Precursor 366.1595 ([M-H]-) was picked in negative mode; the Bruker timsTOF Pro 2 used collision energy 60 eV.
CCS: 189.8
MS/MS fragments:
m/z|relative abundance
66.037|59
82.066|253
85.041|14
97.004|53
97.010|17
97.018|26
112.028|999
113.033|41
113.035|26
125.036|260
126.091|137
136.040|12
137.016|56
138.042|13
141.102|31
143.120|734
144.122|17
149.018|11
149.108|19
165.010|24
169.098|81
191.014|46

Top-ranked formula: C18H26ClN3O3. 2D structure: C(=O)(CC(NC(C)=O)c1ccc(Cl)cc1)NC(CC(C)C)C(=O)NC.
